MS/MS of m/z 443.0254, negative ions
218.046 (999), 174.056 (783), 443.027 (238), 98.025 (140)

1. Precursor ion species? [M-H]-
2. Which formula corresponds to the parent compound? C20H17BrN2O5
3. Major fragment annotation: 218.046 C11H8NO4-, 174.056 C10H8NO2-, 98.025 C4H4NO2-
4. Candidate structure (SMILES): Cc1cc(Br)ccc1NC(=O)COC(=O)c1ccc(N2C(=O)CCC2=O)cc1
5. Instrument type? Bruker timsTOF Pro 2
6. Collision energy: stepped 20/40/60 eV
7. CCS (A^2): 208.9
